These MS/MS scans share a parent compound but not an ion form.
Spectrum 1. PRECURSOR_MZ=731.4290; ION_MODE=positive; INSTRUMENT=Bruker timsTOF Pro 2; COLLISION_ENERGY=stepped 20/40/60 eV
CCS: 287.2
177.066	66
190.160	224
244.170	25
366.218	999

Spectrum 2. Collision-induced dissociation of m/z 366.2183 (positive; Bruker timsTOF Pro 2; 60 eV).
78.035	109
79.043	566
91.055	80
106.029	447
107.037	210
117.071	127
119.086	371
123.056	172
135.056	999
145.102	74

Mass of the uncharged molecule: 365.2109 from 731.4290 as [2M+H]+; 365.2110 from 366.2183 as [M+H]+.
1. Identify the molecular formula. C22H27N3O2
2. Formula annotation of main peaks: from the [M+H]+ precursor, 135.056 C7H7N2O+; 119.086 C9H11+; 107.037 C6H5NO+; 106.029 C6H4NO+; 79.043 C5H5N+
3. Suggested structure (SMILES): CCc1ccc(C2CCCN(C(=O)CCNC(=O)c3ccncc3)C2)cc1
